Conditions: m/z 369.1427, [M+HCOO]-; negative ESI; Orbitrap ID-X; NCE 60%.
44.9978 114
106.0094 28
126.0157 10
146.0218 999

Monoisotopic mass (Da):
324.1449
Possible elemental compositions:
C11H21FN4O6 (0.0 ppm), C17H19F3N2O (-1.4 ppm), C20H18F2N2 (+2.1 ppm), C13H26FN2O2PS (+2.6 ppm); 21 CHNOPSFCl formulas within 5 ppm
Composition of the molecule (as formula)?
C17H19F3N2O
Which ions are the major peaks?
146.0218 C6H3F3N-
Q: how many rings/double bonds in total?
8
Output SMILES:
O=C(Nc1ccc(F)c(F)c1F)NC12CC3CC(CC(C3)C1)C2
